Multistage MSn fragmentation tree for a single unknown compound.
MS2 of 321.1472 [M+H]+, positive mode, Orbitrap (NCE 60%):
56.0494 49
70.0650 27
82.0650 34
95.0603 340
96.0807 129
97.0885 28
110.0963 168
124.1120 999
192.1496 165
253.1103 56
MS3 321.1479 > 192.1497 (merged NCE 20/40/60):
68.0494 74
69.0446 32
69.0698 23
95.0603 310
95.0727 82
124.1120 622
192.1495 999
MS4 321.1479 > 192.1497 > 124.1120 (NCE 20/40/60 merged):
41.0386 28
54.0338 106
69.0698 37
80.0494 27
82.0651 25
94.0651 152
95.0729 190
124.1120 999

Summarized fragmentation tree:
C16H22ClN4O+ -(C5H4ClNO)-> C11H18N3+ -(C3H4N2)-> C8H14N+
formula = C16H21ClN4O
smiles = O(CC1CCN(CCn2cccn2)CC1)c1ccncc1Cl
